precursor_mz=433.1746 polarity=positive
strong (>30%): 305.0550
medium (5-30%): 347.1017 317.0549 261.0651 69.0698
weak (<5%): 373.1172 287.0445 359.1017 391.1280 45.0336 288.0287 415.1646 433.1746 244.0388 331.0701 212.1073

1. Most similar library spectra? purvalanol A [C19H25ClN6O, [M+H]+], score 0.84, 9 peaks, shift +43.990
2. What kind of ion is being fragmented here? [M+H]+
3. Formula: C20H25ClN6O3
4. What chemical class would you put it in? Imidazopyrimidines / Purines and purine derivatives
5. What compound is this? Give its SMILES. CC(C)C(CO)Nc1nc(Nc2ccc(C(=O)O)c(Cl)c2)c2ncn(C(C)C)c2n1
6. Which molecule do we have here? Purvalanol B
7. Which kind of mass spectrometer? Orbitrap ID-X
8. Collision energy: NCE 45%
